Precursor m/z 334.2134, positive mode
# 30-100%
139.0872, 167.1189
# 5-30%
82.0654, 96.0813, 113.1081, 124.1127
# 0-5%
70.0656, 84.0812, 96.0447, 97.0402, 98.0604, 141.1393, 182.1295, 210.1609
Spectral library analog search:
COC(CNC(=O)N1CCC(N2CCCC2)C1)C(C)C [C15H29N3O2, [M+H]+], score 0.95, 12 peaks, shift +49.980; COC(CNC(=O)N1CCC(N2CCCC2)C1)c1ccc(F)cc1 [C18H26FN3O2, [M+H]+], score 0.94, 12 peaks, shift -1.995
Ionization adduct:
[M+H]+
Candidate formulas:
C11H27N9OS (+0.6 ppm), C15H28FN3O4 (-0.8 ppm), C18H27N3O3 (+2.6 ppm), C13H28ClN7O (+5.2 ppm), C15H31N3O3S (-7.5 ppm); 18 CHNOPSFCl formulas within 10 ppm
Chemical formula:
C18H27N3O3
Product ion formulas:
167.1189 C9H15N2O+, 141.1393 C8H17N2+, 139.0872 C7H11N2O+, 124.1127 C8H14N+, 113.1081 C6H13N2+, 98.0604 C5H8NO+, 96.0813 C6H10N+, 82.0654 C5H8N+
Compound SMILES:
COc1ccc(OCCNC(=O)N2CCC(N3CCCC3)C2)cc1
MS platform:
Bruker timsTOF Pro 2
Energy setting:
40 eV
Collision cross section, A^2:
173.9
